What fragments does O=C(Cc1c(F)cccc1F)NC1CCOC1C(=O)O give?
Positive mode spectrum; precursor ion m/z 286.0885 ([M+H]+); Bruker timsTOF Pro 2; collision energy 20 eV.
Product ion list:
86.0608 45 C4H8NO+
127.0359 33 C7H5F2+
132.0661 25 C5H10NO3+
240.0836 100 C12H12F2NO2+
286.0886 3 C13H14F2NO4+
